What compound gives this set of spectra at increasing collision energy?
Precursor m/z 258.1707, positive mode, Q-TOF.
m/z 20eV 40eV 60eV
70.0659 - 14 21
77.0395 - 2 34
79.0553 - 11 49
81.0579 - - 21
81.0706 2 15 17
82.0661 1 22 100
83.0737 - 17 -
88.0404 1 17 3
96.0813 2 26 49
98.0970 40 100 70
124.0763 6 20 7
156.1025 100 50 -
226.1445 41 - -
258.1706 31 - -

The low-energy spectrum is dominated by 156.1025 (C8H14NO2+), the high-energy spectrum by 82.0661 (C5H8N+).
1. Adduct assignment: [M+H]+
2. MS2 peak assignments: 226.1445 C12H20NO3+, 156.1025 C8H14NO2+, 124.0763 C7H10NO+, 98.0970 C6H12N+, 96.0813 C6H10N+, 88.0404 C3H6NO2+, 83.0737 C5H9N+, 82.0661 C5H8N+
3. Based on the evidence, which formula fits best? C13H23NO4
4. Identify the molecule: methyl 2-(3-methoxy-4-methylpiperidine-1-carbonyl)butanoate
5. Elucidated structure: CCC(C(=O)OC)C(=O)N1CCC(C)C(OC)C1
